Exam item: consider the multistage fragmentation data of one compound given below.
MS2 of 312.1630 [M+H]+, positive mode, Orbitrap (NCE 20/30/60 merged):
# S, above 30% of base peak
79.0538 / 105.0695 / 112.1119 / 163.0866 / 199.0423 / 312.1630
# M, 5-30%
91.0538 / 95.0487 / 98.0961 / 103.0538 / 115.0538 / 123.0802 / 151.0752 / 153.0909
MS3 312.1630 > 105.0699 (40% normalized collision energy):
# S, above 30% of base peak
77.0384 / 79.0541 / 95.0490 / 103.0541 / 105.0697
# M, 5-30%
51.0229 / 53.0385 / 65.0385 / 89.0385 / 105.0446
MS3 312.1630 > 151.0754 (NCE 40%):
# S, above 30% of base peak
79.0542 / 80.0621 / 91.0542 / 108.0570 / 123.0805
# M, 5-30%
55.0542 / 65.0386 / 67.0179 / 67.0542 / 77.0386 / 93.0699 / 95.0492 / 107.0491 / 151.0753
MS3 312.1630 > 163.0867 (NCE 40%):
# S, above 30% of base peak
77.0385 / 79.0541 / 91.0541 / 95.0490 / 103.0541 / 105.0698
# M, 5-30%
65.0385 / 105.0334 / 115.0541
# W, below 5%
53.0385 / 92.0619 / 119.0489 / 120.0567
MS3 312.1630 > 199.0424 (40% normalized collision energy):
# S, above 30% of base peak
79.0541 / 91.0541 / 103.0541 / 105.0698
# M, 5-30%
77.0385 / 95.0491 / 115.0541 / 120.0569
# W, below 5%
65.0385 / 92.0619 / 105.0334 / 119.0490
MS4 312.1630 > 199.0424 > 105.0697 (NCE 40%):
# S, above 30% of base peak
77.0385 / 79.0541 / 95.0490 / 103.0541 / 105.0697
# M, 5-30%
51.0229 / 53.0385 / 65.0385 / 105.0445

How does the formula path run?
C16H26NO3S+ -(C8H17NO3S)-> C8H9+
C16H26NO3S+ -(C7H15N)-> C9H11O3S+ -(CH2O3S)-> C8H9+
Proposed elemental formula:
C16H25NO3S
Give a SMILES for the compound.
COc1c(C)cc(S(=O)(=O)N2CC(C)CC(C)C2)cc1C
Give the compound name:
1-[(4-methoxy-3,5-dimethylphenyl)sulfonyl]-3,5-dimethylpiperidine
